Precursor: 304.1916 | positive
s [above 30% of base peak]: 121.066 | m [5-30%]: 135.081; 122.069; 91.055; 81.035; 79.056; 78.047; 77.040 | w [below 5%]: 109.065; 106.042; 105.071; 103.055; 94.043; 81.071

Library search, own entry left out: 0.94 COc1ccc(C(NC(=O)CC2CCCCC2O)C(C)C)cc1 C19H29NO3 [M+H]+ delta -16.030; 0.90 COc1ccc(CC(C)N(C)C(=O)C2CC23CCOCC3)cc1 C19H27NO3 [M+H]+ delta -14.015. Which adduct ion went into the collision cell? [M+H]+. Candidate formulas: C11H25N7OS (+0.6 ppm), C18H25NO3 (+2.9 ppm), C16H22FN5 (-5.3 ppm), C13H26ClN5O (+5.7 ppm), C15H29NO3S (-8.2 ppm); 12 CHNOPSFCl formulas within 10 ppm. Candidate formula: C18H25NO3. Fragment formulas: 135.081 C9H11O+; 121.066 C8H9O+; 105.071 C8H9+; 91.055 C7H7+; 81.035 C5H5O+; 79.056 C6H7+; 78.047 C6H6+; 77.040 C6H5+. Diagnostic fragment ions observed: 77.040 = phenyl. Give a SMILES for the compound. COc1ccc(C(C)(C)CNC(=O)C2CC3CCC2O3)cc1. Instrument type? Bruker timsTOF Pro 2. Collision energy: 60 eV. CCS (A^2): 173.5.
